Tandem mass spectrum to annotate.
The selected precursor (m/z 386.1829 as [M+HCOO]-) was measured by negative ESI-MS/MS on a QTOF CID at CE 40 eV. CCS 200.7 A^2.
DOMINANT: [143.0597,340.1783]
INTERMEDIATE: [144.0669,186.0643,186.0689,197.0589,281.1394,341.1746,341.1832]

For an [M+HCOO]- ion, the uncharged species has mass 386.1829 - 44.9982 = 341.1847 Da.
Of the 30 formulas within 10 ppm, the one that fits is C18H23N5O2 (-1.4 ppm, RDBE 10).
Observed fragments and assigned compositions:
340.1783 C18H22N5O2-, loss of formic acid from the adduct (CH2O2)
281.1394 C16H17N4O-, loss of C3H7NO3
186.0689 C10H8N3O-, loss of C9H16N2O3
143.0597 C9H7N2-, loss of C10H17N3O4
Rough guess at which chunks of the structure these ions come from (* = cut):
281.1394 *CN1CCC(NC(=O)c2ccc(-n3cccn3)cc2)CC1
186.0689 *NC(=O)c1ccc(-n2cccn2)cc1
143.0597 *c1ccc(-n2cccn2)cc1
Here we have N-{1-[(methylcarbamoyl)methyl]piperidin-4-yl}-4-(1H-pyrazol-1-yl)benzamide, C18H23N5O2, whose SMILES is CNC(=O)CN1CCC(NC(=O)c2ccc(-n3cccn3)cc2)CC1.
